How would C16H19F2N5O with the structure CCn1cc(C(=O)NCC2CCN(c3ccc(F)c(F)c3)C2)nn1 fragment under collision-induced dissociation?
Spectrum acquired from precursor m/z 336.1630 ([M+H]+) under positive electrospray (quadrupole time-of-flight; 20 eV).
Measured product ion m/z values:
86.061	6.3 "C4H8NO+"
99.092	7.9 "C5H11N2+"
127.087	42.0 "C6H11N2O+"
194.078	95.5 "C11H10F2N+"
196.094	24.5 "C11H12F2N+"
223.105	2.9 "C12H13F2N2+"
237.084	7.5 "C12H11F2N2O+"
263.100	3.6
279.131	4.0
290.147	2.1
308.158	2.4
336.164	100.0 "C16H20F2N5O+"
CCS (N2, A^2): 178.8
